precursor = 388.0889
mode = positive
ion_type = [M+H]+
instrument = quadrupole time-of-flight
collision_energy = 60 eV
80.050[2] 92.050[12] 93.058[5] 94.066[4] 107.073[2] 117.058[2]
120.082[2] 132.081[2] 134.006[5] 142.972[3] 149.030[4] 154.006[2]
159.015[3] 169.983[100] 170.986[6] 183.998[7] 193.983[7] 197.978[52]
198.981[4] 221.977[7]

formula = C19H18ClN3O2S
smiles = O=C1Nc2cc(Cl)ccc2SC1CC(=O)N(Cc1cccnc1)C1CC1
